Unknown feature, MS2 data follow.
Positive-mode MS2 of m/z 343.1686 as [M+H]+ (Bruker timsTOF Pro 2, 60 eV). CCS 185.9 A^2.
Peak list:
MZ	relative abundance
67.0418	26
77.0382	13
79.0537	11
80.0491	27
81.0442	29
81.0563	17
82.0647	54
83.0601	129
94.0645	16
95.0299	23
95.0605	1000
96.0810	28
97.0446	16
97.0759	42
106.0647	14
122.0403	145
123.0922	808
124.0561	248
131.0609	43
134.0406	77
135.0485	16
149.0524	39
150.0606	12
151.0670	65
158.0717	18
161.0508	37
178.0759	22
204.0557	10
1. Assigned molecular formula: C17H19FN6O
2. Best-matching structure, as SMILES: Cc1cc(CC(C)NC(=O)Nc2cnn(-c3ccccc3F)c2)n[nH]1
